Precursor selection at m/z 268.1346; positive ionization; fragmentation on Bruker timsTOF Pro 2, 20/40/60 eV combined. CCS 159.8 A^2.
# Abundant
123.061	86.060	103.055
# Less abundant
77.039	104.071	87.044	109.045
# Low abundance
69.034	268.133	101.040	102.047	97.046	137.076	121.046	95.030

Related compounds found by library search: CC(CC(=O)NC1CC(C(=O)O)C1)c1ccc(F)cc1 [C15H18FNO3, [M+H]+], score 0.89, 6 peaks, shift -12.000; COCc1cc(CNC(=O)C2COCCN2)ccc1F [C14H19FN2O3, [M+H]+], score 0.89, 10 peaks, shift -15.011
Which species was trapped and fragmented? [M+H]+
What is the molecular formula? C14H18FNO3
Which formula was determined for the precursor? C14H19FNO3+
Key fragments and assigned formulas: 123.061 C8H8F+; 103.055 C8H7+; 86.060 C4H8NO+
How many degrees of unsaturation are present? 6
Structure, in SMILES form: c1cc(C(C)CC(=O)NCCCC(=O)O)ccc1F
